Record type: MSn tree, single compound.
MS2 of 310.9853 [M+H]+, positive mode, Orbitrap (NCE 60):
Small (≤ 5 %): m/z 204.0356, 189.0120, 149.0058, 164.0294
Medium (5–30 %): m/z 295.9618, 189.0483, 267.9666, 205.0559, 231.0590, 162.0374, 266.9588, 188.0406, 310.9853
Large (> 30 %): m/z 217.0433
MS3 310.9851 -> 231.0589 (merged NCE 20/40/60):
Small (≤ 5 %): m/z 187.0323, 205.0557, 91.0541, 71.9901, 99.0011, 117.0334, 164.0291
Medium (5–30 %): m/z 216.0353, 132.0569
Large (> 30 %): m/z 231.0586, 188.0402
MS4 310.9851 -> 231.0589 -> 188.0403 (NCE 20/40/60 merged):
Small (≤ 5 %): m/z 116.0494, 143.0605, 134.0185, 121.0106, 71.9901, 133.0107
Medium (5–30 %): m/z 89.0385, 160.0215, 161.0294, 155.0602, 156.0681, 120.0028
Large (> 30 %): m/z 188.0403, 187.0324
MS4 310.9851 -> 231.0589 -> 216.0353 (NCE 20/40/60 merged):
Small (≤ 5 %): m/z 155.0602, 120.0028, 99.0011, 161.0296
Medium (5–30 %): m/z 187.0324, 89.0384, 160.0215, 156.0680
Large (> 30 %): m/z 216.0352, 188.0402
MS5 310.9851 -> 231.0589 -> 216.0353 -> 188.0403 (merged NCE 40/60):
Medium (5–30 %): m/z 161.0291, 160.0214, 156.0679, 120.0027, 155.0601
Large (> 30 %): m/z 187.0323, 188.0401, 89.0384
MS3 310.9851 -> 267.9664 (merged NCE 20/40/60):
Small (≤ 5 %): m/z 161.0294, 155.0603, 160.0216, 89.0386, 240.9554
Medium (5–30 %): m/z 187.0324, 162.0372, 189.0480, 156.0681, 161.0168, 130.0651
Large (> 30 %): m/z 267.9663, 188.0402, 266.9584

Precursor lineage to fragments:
C12H12BrN2OS+ -(BrH)-> C12H11N2OS+ -(C2H3O)-> C10H8N2S+
C12H12BrN2OS+ -(BrH)-> C12H11N2OS+ -(CH3)-> C11H8N2OS+ -(CO)-> C10H8N2S+
C12H12BrN2OS+ -(C2H3O)-> C10H9BrN2S+
FORMULA: C12H11BrN2OS
SMILES: C12=NCCN1C(c1ccc(OC)c(Br)c1)=CS2
NAME: 3-(3-bromo-4-methoxyphenyl)-5,6-dihydroimidazo[2,1-b][1,3]thiazole
